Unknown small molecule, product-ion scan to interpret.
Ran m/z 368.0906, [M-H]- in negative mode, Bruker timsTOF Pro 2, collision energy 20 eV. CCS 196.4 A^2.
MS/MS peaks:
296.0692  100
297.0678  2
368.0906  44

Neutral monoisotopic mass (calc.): 369.0979. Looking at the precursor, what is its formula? C17H19ClNO6-. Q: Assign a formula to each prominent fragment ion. 296.0692 C14H15ClNO4-. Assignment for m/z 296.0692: C14H15ClNO4-. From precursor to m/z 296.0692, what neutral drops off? C3H4O2. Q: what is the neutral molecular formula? C17H20ClNO6. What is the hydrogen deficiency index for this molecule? 8. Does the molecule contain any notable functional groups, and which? carboxylic acid; amide; benzene ring; aryl chloride. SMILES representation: O=C(O)CCN(C(=O)c1cc(Cl)c2c(c1)OCCO2)C1CCOCC1.
